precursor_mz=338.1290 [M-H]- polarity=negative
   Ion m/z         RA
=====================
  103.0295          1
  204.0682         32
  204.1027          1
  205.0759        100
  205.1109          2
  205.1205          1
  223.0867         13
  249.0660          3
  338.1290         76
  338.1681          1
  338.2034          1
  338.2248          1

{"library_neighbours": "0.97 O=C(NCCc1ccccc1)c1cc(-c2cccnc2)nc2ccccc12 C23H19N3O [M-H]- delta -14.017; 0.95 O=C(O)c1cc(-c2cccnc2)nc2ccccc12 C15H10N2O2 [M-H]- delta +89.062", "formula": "C22H17N3O", "precursor_ion": "C22H16N3O-", "fragments": "205.0759 C14H9N2-; 204.0682 C14H8N2-", "groups": "amide, benzene ring, pyridine", "smiles": "Cc1cccc(NC(=O)c2cc(-c3ccncc3)nc3ccccc23)c1", "instrument": "Orbitrap ID-X", "collision_energy": "merged NCE 20/45/60"}
